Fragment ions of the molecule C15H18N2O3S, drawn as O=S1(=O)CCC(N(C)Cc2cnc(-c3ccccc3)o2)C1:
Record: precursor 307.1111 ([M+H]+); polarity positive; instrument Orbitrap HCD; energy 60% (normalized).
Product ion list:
strong (>30%): 104.0491 105.0332 130.0649 146.0598 158.0597
medium (5-30%): 44.0493 55.0540 91.0539 95.0488 162.0581
weak (<5%): 77.0383
